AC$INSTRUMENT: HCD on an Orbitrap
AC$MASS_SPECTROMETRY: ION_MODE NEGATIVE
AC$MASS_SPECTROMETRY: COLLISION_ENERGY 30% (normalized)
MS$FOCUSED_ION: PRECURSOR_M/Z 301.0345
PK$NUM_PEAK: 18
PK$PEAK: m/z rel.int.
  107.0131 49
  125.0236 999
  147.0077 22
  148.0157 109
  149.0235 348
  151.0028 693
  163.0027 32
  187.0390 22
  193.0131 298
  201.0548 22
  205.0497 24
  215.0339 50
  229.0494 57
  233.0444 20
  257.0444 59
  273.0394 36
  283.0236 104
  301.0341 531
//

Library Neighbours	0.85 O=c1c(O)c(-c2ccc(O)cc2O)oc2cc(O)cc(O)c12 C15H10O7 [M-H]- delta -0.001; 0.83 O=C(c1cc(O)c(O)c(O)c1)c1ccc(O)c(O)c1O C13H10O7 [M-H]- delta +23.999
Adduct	[M-H]-
Formula	C15H10O7
Diagnostic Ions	151.0028 = flavonoid A-ring RDA ion (1,3A-)
Groups	phenol; benzene ring
Smiles	O=c1c(O)c(-c2c(O)cccc2O)oc2cc(O)cc(O)c12
Name	Viscidulin I
